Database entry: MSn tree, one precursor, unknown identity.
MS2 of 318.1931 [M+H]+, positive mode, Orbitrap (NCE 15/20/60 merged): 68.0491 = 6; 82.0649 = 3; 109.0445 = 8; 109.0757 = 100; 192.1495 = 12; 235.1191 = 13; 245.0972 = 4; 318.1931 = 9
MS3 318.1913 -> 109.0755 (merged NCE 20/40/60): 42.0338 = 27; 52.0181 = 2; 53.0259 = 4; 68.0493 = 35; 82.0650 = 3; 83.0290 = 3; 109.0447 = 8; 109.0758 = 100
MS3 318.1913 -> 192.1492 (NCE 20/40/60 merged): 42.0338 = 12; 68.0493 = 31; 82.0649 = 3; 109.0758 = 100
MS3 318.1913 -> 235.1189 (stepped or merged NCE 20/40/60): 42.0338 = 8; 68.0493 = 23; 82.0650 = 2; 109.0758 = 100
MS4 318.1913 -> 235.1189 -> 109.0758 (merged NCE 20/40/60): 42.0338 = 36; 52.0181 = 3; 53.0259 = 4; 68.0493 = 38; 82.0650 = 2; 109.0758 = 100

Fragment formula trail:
C16H24N5O2+ -(C10H15N3O2)-> C6H9N2+
C16H24N5O2+ -(C5H6N2O2)-> C11H18N3+
{"formula": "C16H23N5O2", "name": "2-({1-[(1,3-dimethyl-1H-pyrazol-4-yl)methyl]piperidin-4-yl}oxy)-5-methoxypyrimidine", "smiles": "C1CN(Cc2cn(C)nc2C)CCC1Oc1ncc(OC)cn1"}
